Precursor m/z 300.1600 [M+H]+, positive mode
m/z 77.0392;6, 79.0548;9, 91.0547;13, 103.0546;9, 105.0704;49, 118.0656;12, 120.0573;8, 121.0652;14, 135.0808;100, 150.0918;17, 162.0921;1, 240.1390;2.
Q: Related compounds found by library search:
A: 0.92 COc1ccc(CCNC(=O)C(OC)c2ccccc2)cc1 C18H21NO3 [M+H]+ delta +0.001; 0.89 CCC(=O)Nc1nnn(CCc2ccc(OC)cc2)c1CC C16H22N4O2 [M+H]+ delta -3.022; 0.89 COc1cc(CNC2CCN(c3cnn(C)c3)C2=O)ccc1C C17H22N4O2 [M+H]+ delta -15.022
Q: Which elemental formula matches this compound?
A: C18H21NO3
Q: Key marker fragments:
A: 91.0547 = benzyl/tropylium; 77.0392 = phenyl
Q: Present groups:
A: amide, methoxy, benzene ring
Q: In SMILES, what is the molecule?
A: COc1ccccc1CCNC(=O)C(OC)c1ccccc1
Q: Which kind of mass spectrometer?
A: Bruker timsTOF Pro 2
Q: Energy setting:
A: 40 eV
Q: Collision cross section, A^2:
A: 246.0
